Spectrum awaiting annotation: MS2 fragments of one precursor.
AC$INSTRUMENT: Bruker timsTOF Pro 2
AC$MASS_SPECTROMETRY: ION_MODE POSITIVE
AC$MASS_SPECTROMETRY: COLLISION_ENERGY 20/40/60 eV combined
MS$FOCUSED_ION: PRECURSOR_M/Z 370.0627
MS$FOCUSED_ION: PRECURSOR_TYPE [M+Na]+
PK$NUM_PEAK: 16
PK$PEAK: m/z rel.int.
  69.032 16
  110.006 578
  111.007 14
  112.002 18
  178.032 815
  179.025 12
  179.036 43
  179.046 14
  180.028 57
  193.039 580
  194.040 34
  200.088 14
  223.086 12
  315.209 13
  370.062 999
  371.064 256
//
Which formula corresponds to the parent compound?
C19H13N3O2S
Predicted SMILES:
c12ccccc1n(Cc1nc(-c3cccs3)oc1C)cc(C#N)c2=O
